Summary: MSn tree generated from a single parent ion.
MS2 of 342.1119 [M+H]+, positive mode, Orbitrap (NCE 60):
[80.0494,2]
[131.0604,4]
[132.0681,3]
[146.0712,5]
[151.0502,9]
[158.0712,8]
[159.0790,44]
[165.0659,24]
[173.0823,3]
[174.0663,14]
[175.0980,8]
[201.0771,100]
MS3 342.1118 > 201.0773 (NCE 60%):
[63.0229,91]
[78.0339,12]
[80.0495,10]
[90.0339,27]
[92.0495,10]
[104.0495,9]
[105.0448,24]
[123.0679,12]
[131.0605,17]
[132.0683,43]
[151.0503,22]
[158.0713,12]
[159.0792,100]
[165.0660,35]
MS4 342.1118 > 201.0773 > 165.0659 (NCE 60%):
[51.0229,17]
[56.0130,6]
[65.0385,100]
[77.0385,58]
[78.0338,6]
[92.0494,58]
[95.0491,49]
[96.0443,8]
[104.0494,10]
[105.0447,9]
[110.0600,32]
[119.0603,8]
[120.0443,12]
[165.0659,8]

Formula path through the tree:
C17H17ClN5O+ -(C7H8ClN)-> C10H9N4O+
Question: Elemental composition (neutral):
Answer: C17H16ClN5O
Question: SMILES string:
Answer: O=C(NCc1cccc(Cl)c1)NCc1ccnc(-n2ccnc2)c1
